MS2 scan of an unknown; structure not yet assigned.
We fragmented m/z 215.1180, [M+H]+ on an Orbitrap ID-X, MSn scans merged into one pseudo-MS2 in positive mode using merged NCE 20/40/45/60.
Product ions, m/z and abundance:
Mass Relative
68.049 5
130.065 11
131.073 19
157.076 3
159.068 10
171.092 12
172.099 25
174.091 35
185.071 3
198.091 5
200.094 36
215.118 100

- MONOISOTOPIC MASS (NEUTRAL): 214.1106
- Assign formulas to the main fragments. 200.094 C12H12N2O+; 174.091 C11H12NO+; 172.099 C11H12N2+
- Determine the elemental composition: C13H14N2O
- Propose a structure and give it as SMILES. COc1ccc2c3c([nH]c2c1)C(C)=NCC3
- Compound: harmaline
- Organism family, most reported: Nitrariaceae
